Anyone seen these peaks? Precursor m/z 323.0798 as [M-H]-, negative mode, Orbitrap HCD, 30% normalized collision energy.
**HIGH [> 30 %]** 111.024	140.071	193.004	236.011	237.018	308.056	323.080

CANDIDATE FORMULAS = C13H19ClF2N2OS (-1.2 ppm), C15H17ClN2O4 (-1.9 ppm), C10H14F2N4O6 (-3.3 ppm), C8H13F5N4O4 (+4.3 ppm), C16H12F4N2O (-4.6 ppm); 38 CHNOPSFCl formulas within 5 ppm
FORMULA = C15H17ClN2O4
PRECURSOR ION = C15H16ClN2O4-
SMILES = COc1ccc(N2C(=O)CC(N3CCOCC3)C2=O)cc1Cl
NAME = 1-(3-chloro-4-methoxyphenyl)-3-(4-morpholinyl)-2,5-pyrrolidinedione
